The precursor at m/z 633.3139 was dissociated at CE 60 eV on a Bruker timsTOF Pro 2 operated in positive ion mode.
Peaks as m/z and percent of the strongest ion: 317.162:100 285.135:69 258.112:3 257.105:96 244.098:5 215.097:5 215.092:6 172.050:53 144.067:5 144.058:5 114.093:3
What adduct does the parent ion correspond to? [2M+H]+
Formula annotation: C16H20N4O3
Annotate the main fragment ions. 317.162 C16H21N4O3+, 285.135 C15H17N4O2+, 257.105 C13H13N4O2+, 172.050 C9H6N3O+, 144.067 C6H10NO3+
Record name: 4-[2-(1H-imidazol-2-yl)pyridine-4-carbonyl]-3-(2-methoxyethyl)morpholine
Best-matching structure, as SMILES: COCCC1COCCN1C(=O)c1ccnc(-c2ncc[nH]2)c1
